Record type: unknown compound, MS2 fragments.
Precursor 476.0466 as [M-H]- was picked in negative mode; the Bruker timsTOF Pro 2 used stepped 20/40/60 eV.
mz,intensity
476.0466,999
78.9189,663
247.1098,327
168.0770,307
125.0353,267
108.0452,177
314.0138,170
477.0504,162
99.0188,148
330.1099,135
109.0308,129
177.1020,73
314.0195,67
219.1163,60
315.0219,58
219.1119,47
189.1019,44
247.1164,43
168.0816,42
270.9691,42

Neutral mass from [M-H]-: 476.0466 + 1.0073 = 477.0539 Da.
Allowing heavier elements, C20H20BrN3O6 fits at +0.7 ppm (RDBE 12).
Explained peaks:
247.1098 C13H15N2O3-, loss of C7H4BrNO3
168.0770 C7H10N3O2-, loss of C13H9BrO4
125.0353 C5H5N2O2-, loss of C15H14BrNO4
108.0452 C6H6NO-, loss of C14H13BrN2O5
78.9189 Br-, loss of C20H19N3O6; bromide
Annotation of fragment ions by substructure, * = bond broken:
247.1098 *N1CCN(C(=O)C2COc3ccccc3O2)CC1
Matched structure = 5-bromo-N-{2-[4-(2,3-dihydro-1,4-benzodioxine-2-carbonyl)piperazin-1-yl]-2-oxoethyl}furan-2-carboxamide, C20H20BrN3O6, O=C(NCC(=O)N1CCN(C(=O)C2COc3ccccc3O2)CC1)c1ccc(Br)o1
